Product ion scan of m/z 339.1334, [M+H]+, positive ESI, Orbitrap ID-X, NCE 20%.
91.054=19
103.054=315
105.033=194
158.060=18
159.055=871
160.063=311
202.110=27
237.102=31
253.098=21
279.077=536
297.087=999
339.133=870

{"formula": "C19H18N2O4", "diagnostic_ions": "105.033 = benzoyl", "rdbe": "12", "groups": "ester, benzene ring", "smiles": "CCCOC(=O)c1ccc(OCc2nnc(-c3ccccc3)o2)cc1"}
